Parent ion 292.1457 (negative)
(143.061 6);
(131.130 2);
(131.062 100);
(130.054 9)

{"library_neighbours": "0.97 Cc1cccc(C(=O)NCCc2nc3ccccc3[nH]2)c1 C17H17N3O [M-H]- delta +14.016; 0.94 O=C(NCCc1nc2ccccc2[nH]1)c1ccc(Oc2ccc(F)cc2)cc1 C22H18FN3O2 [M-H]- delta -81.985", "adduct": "[M-H]-", "formula": "C18H19N3O", "fragments": "143.061 C9H7N2-, 131.062 C8H7N2-, 130.054 C8H6N2-", "rdbe": "11", "smiles": "Cc1ccc(C)c(C(=O)NCCc2nc3ccccc3[nH]2)c1", "instrument": "Bruker timsTOF Pro 2", "collision_energy": "40 eV", "ccs": "174.5"}
